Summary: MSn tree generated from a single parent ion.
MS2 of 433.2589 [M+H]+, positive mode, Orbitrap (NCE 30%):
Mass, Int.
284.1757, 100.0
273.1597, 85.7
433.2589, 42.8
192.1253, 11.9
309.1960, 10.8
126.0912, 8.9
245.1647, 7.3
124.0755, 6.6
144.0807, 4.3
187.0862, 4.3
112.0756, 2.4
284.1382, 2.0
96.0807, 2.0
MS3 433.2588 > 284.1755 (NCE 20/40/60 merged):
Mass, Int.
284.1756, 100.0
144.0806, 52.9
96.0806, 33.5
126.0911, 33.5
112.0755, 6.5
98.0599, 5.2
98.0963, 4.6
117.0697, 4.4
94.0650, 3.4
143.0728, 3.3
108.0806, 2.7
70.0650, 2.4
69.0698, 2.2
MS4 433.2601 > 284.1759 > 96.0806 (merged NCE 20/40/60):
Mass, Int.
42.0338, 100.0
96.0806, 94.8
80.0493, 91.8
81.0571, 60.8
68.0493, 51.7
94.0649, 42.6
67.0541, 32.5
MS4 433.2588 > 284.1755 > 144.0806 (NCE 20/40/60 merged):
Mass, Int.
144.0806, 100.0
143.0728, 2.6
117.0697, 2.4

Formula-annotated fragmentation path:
C26H33N4O2+ -(C9H11NO)-> C17H22N3O+ -(C11H12N2O)-> C6H10N+
C26H33N4O2+ -(C9H11NO)-> C17H22N3O+ -(C7H12N2O)-> C10H10N+
Question: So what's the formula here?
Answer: C26H32N4O2
Question: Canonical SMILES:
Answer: c1(C)cc(C)cc(NC(=O)CN2CCC(C(=O)NCCc3c[nH]c4ccccc34)CC2)c1
